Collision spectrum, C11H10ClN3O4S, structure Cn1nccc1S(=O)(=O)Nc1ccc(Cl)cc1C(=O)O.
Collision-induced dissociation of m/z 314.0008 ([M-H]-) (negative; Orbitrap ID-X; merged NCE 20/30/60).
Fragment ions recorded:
major, > 30 %: m/z 270.011 [C10H9ClN3O2S-], 314.000 [C11H9ClN3O4S-]
moderate, 5–30 %: m/z 81.046 [C4H5N2-], 125.004, 190.018, 206.049
minor, ≤ 5 %: m/z 63.962 [O2S-], 82.017, 126.012 [C6H5ClN-], 191.026
